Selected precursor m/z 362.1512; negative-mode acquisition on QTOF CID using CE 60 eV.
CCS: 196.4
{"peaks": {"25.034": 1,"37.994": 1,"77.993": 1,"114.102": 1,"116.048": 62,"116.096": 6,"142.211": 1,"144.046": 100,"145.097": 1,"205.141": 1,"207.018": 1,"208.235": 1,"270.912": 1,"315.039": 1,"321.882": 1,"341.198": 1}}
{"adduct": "[M-H]-", "formula": "C21H21N3O3", "groups": "amide, lactam, benzene ring", "smiles": "CC(NC(=O)C1CC(=O)Nc2ccccc21)c1ccc2c(c1)CCC(=O)N2"}
